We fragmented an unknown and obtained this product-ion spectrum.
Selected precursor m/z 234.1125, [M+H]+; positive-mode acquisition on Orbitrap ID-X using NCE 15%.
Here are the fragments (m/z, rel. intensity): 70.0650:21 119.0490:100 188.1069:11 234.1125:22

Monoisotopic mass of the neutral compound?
233.1052
Key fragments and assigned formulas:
188.1069 C12H14NO+; 119.0490 C8H7O+; 70.0650 C4H8N+
Detected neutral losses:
CH2O2 (formic acid (or H2O + CO)) to 188.1069
Proposed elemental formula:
C13H15NO3
Q: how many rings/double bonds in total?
7
Connectivity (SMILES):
Cc1cccc(C(=O)N2CCCC2C(=O)O)c1
What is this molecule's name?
(2R)-1-(3-methylbenzoyl)pyrrolidine-2-carboxylic acid
